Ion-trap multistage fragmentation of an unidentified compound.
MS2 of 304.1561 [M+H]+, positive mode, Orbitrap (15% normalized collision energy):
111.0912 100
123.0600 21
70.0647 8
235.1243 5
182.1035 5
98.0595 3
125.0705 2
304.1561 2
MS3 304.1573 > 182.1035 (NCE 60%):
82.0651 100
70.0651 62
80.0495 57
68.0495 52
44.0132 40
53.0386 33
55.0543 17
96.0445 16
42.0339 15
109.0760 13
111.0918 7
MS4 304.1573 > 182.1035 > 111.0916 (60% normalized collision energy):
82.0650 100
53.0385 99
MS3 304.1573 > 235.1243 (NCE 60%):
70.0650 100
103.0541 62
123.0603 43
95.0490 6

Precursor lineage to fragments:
C15H19FN5O+ -(C8H7F)-> C7H12N5O+ -(CHN3O)-> C6H11N2+
FORMULA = C15H18FN5O
SMILES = CC(NC(=O)C1CCNc2c1nnn2C)c1ccc(F)cc1
